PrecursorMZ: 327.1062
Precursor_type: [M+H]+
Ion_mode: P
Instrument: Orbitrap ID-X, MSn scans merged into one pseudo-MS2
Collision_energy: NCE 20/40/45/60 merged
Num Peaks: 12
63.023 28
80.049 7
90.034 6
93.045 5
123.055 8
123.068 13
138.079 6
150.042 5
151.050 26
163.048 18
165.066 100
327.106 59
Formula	C14H13F3N4O2
Smiles	COc1cc(CNC(=O)c2cc(C(F)(F)F)nc(C)n2)ccn1
Name	N-[(2-Methoxypyridin-4-yl)methyl]-2-methyl-6-(trifluoromethyl)pyrimidine-4-carboxamide
